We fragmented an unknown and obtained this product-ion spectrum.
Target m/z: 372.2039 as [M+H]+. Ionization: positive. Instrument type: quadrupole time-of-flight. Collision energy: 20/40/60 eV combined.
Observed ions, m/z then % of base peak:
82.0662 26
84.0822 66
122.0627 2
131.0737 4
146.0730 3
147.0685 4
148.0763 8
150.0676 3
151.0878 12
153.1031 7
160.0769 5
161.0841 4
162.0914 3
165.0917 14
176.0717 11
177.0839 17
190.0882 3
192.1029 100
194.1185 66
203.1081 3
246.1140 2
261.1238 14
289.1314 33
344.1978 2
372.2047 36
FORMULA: C19H25N5O3
SMILES: COc1cc2c(cc1OC)CN(C(=O)c1cn(C3CCNCC3)nn1)CC2
